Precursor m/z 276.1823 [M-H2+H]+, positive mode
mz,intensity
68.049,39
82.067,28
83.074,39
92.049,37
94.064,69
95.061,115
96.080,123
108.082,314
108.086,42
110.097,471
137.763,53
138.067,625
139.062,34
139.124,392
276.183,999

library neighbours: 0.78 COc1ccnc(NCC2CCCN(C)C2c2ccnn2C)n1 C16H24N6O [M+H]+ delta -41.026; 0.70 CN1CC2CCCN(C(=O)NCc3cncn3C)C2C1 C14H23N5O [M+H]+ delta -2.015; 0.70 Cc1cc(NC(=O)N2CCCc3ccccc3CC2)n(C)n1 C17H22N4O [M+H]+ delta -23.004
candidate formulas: C14H23N5O (+1.5 ppm), C14H31NS2 (+3.2 ppm), C12H28N3O2P (-4.5 ppm), C13H27NO5 (+6.3 ppm); 6 CHNOPSFCl formulas within 10 ppm
formula: C14H23N5O
groups: tertiary amine; urea; pyrrolidine; pyrazole
smiles: CN1CCC2(CCN(C(=O)NCCn3cccn3)C2)C1
instrument: Bruker timsTOF Pro 2
collision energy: 20/40/60 eV combined
ccs: 158.6
